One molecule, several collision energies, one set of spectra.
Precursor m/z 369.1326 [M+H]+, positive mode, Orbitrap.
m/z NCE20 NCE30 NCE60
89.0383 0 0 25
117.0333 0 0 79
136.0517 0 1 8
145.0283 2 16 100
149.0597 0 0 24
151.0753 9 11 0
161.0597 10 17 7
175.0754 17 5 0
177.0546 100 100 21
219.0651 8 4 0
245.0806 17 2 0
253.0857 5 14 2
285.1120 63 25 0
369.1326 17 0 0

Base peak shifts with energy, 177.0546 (C10H9O3+) first, then 145.0283 (C9H5O2+) at the top of the ramp.
fragments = 245.0806 C14H13O4+; 177.0546 C10H9O3+; 175.0754 C11H11O2+; 161.0597 C10H9O2+; 151.0753 C9H11O2+; 149.0597 C9H9O2+; 145.0283 C9H5O2+; 117.0333 C8H5O+
formula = C21H20O6
name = (1E,4Z,6E)-5-hydroxy-1,7-bis(4-hydroxy-3-methoxyphenyl)hepta-1,4,6-trien-3-one
smiles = COc1cc(C=CC(=O)C=C(O)C=Cc2ccc(O)c(OC)c2)ccc1O
reported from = Curcuma longa, Curcuma zedoaria, Curcuma xanthorrhiza and others
